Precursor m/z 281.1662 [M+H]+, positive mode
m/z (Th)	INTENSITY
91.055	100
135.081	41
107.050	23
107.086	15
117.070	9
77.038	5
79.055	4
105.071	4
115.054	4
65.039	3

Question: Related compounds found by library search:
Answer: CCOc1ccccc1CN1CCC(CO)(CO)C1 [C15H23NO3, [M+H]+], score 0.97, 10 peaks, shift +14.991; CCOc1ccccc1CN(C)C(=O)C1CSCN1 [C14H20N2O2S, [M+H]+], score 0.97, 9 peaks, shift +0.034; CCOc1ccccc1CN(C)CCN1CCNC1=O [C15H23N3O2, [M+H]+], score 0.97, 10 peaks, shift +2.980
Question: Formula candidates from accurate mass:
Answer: C15H21FN2O2 (+0.8 ppm), C18H20N2O (+4.9 ppm), C8H18F2N8O (+6.3 ppm), C13H20F4N2 (+9.5 ppm); 13 CHNOPSFCl formulas within 10 ppm
Question: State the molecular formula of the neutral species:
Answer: C15H21FN2O2
Question: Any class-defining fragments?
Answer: 91.055 = benzyl/tropylium; 77.038 = phenyl
Question: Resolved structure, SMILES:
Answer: c1ccc(CN(C)C(=O)C2(F)CCNC2)c(OCC)c1
Question: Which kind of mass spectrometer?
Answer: Bruker timsTOF Pro 2
Question: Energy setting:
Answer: 40 eV
Question: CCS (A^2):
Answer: 162.1
